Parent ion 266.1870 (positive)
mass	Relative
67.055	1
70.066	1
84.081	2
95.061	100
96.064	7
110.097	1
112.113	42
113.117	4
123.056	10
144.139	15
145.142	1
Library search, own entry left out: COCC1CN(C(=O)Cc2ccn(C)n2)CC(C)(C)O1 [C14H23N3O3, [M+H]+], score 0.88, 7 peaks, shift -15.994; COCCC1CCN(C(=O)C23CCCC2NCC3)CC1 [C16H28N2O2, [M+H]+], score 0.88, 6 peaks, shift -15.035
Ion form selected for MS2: [M+H]+
Formulas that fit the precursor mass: C7H23N9S (0.0 ppm), C14H23N3O2 (+2.6 ppm), C9H24ClN7 (+5.9 ppm); 7 CHNOPSFCl formulas within 10 ppm
Neutral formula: C14H23N3O2
Total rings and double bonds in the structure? 5
Compound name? 1-[3-(methoxymethyl)azepan-1-yl]-2-(5-methyl-1H-pyrazol-3-yl)ethan-1-one
Suggested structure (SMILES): [nH]1nc(CC(=O)N2CCCCC(COC)C2)cc1C
Which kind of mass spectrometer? Bruker timsTOF Pro 2
CE: 40 eV
CCS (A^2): 161.5
